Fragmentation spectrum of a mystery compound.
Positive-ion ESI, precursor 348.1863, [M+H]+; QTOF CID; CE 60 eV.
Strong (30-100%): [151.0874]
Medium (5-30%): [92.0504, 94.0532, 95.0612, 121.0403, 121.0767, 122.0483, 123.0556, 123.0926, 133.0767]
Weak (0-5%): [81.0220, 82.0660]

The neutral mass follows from [M+H]+ as 348.1863 - 1.0073 = 347.1790 Da.
Only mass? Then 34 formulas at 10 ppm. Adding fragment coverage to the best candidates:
C17H25N5OS +3.0 ppm, 100%
C19H23F2N3O -5.5 ppm, 100%
C14H21N9O2 -8.1 ppm, 100%
Although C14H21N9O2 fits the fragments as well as C17H25N5OS does, the formula is C17H25N5OS (+3.0 ppm, RDBE 8).
The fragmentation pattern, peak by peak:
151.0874 C8H11N2O+, loss of C9H15N3S
133.0767 C8H9N2+, loss of C9H17N3OS
123.0926 C7H11N2+, loss of C10H15N3OS
123.0556 C6H7N2O+, loss of C11H19N3S
121.0767 C7H9N2+, loss of C10H17N3OS
121.0403 C6H5N2O+, loss of C11H21N3S
95.0612 C5H7N2+, loss of C12H19N3OS
94.0532 C5H6N2+, loss of C12H20N3OS
92.0504 C6H6N+, loss of C11H20N4OS
Here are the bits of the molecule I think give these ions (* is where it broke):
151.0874 *C(=O)c1cnn(C)c1CCC
123.0926 *c1cnn(C)c1CCC
123.0556 *Cc1c(C(*)=O)cnn1C
121.0767 *c1cnn(C)c1CCC
These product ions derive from CCCc1c(C(=O)N2CCCN(c3nc(C)cs3)CC2)cnn1C, molecular formula C17H25N5OS.
